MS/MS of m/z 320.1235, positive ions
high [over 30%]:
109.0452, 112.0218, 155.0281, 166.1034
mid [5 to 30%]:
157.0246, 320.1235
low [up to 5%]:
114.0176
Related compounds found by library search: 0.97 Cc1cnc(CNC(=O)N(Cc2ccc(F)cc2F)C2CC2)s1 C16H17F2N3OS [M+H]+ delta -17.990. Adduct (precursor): [M+H]+. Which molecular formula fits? C16H18FN3OS. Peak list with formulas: 166.1034 C10H13FN+, 155.0281 C6H7N2OS+, 109.0452 C7H6F+. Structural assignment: Cc1nc(CNC(=O)N(Cc2ccccc2F)C2CC2)cs1. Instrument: Bruker timsTOF Pro 2. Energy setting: 20 eV. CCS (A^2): 170.1.
